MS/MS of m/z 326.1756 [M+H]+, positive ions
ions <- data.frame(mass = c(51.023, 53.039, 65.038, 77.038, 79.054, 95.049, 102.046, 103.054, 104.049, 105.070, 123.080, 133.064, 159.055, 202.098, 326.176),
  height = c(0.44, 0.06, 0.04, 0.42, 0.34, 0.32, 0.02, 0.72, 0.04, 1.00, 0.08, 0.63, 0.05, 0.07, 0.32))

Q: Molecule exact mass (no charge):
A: 325.1678
Q: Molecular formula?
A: C20H23NO3
Q: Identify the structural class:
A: Isoquinolines and derivatives
Q: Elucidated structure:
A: COc1cc2c(cc1OC)CN(C(=O)c1cccc(C)c1C)CC2
Q: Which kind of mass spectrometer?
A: Orbitrap ID-X, MSn scans merged into one pseudo-MS2
Q: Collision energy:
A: NCE 20/30/40/60 merged
